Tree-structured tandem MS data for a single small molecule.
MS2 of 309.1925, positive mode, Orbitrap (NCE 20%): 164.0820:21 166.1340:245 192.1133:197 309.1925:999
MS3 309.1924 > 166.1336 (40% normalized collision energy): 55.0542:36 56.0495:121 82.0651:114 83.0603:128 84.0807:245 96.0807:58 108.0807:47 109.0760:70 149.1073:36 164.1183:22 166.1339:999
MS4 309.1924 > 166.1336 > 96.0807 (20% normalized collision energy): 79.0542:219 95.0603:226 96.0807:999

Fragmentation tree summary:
C15H25N4O3+ -(C6H9NO3)-> C9H16N3+ -(C3H6N2)-> C6H10N+
1. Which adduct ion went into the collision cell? [M+H]+
2. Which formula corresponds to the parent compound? C15H24N4O3
3. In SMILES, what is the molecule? Cn1cncc1C1CCN(C(=O)NCC2COCCO2)CC1
